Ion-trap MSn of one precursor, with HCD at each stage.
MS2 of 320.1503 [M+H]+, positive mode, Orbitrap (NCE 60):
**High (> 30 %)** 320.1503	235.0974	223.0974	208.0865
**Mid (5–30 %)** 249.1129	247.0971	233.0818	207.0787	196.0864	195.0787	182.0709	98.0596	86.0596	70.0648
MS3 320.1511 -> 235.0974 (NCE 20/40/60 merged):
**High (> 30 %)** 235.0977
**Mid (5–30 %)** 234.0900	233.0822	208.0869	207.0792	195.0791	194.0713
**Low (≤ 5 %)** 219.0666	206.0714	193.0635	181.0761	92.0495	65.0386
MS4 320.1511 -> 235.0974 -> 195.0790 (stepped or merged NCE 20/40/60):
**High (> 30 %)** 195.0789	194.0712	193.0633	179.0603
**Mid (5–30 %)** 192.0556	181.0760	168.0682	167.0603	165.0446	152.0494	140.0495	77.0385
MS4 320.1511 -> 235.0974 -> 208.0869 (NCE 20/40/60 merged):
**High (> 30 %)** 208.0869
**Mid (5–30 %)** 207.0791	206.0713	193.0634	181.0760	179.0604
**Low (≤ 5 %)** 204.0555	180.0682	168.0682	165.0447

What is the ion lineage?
C18H18N5O+ -(C4H7NO)-> C14H11N4+ -(C2H2N)-> C12H9N3+
C18H18N5O+ -(C4H7NO)-> C14H11N4+ -(CHN)-> C13H10N3+
Composition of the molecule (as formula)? C18H17N5O
Proposed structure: Cc1cc(N=CN2CCOCC2)n2c(nc3ccccc32)c1C#N
